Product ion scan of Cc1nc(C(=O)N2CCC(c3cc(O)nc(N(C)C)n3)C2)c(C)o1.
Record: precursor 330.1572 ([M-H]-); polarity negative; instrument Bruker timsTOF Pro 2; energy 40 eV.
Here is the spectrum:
m/z: 207.1252 Int.: 1.00 (C10H15N4O-)
m/z: 164.0854 Int.: 0.11
m/z: 205.1086 Int.: 0.07 (C10H13N4O-)
m/z: 275.1554 Int.: 0.04
m/z: 178.1215 Int.: 0.03
m/z: 330.1590 Int.: 0.03 (C16H20N5O3-)
Ion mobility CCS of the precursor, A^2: 189.1
